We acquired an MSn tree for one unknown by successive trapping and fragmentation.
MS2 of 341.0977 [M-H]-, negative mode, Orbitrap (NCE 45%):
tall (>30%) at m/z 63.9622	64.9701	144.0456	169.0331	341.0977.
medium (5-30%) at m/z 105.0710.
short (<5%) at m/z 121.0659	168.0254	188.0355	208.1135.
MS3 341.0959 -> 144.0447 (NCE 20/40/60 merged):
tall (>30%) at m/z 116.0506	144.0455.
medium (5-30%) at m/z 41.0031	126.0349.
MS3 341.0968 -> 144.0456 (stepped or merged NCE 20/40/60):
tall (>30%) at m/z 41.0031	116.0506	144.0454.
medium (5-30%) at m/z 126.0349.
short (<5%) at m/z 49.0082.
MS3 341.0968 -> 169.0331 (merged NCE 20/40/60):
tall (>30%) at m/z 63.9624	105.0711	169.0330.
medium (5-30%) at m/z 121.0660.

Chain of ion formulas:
C18H17N2O3S- -(C9H11NO2S)-> C9H6NO-
C18H17N2O3S- -(C9H11NO2S)-> C9H6NO-
C18H17N2O3S- -(C10H8N2O)-> C8H9O2S-
1. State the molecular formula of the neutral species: C18H18N2O3S
2. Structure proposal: c1c(S(=O)(=O)NCc2cncc(-c3ccco3)c2)ccc(C)c1C
